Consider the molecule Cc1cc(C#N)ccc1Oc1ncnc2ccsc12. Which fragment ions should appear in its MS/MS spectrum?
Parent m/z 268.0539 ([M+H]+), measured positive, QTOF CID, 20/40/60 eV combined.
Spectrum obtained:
Dominant: [268.055,126.001]
Intermediate: [98.006,89.039,70.995,116.050,143.061,153.013]
CCS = 164.4
